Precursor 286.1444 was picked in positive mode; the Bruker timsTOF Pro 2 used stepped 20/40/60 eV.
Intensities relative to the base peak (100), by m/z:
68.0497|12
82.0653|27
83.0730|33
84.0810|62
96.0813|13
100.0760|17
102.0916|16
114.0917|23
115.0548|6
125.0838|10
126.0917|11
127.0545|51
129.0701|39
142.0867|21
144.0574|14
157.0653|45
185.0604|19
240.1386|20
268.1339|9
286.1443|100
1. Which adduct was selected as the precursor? [M+H]+
2. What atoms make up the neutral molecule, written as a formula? C17H19NO3
3. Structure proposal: O=C(COc1ccc2ccccc2c1)N1CCCC(O)C1
